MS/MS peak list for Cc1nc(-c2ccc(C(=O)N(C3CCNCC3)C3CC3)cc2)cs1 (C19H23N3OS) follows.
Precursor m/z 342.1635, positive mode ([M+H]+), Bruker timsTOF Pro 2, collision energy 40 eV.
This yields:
# DOMINANT (over 30%)
202.032 / 174.038
# INTERMEDIATE (5 to 30%)
204.030
# MINOR (up to 5%)
84.080 [C5H10N+] / 259.090 / 176.035
Ion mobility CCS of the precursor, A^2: 190.6
